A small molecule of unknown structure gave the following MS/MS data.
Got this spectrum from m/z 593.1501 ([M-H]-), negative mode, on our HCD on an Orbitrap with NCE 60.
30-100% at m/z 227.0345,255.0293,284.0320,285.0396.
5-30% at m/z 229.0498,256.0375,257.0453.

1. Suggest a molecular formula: C27H30O15
2. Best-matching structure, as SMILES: CC1OC(OCC2OC(Oc3c(-c4ccc(O)cc4)oc4cc(O)cc(O)c4c3=O)C(O)C(O)C2O)C(O)C(O)C1O
3. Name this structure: Nicotiflorin
4. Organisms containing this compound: Ginkgo biloba, Camellia sinensis, among others
